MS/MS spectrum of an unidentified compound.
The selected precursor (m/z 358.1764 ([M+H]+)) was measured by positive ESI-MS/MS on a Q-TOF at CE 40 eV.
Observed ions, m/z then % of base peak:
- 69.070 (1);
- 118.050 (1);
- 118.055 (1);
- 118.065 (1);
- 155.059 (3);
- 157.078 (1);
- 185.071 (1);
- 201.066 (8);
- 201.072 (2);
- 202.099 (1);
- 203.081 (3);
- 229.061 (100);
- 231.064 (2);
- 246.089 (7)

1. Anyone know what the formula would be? C19H23N3O4
2. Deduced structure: Cc1c(C(=O)O)cnn1-c1ccc(C(=O)NC(C)C2CCOCC2)cc1
